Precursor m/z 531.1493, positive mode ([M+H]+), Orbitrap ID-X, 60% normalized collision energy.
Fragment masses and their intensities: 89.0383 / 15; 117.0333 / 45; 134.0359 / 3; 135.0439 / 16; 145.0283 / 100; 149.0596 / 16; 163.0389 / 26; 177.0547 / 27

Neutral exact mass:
530.1424
Ion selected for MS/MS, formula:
C26H27O12+
Neutral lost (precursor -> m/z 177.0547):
C16H18O9
What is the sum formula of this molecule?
C26H26O12
RDBE:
14
Name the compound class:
Alcohols and polyols
SMILES:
OC(=O)C1(O)CC(O)C(OC(=O)C=Cc2ccc(OC)c(O)c2)C(OC(=O)C=Cc2ccc(O)c(O)c2)C1
